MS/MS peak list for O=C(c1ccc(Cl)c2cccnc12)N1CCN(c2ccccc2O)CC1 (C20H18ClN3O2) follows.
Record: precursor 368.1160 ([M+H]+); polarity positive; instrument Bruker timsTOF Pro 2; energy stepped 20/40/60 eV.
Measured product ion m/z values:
major (>30%): 162.011 [C9H5ClN+] 190.006 [C10H5ClNO+] 368.117 [C20H19ClN3O2+]
moderate (5-30%): 126.034 [C9H4N+] 127.042 [C9H5N+]
